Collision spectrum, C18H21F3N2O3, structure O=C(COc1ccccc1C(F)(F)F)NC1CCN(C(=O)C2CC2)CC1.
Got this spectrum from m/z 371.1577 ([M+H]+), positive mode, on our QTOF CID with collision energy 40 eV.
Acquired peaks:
s (> 30 %): 84.0811	303.1316 | m (5–30 %): 69.0338	110.0606	152.1077	160.0403	243.1141
Ion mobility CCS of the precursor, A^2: 184.5
